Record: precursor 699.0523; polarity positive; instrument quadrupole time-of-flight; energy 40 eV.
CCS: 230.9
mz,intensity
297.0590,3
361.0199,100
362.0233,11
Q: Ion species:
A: [2M+Na]+
Q: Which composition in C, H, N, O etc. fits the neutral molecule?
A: C13H11FN4O2S2
Q: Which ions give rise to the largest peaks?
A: 361.0199 C13H11FN4NaO2S2+
